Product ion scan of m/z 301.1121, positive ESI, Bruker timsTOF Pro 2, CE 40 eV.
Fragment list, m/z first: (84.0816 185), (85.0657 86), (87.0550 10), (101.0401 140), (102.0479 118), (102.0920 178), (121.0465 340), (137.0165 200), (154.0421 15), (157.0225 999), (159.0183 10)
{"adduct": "[M+H]+", "neutral_mass": "300.1041", "precursor_ion": "C14H19ClFN2O2+", "fragments": "157.0225 C8H7ClF+, 121.0465 C8H6F+, 84.0816 C5H10N+", "formula": "C14H18ClFN2O2", "rdbe": "6", "groups": "alcohol; urea; benzene ring; aryl fluoride; aryl chloride", "smiles": "CC(NC(=O)NC1(CO)CCC1)c1ccc(F)cc1Cl"}
